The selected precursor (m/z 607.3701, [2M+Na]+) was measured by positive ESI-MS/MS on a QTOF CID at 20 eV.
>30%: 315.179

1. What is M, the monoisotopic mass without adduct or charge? 292.1899
2. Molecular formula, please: C15H24N4O2
3. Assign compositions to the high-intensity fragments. 315.179 C15H24N4NaO2+
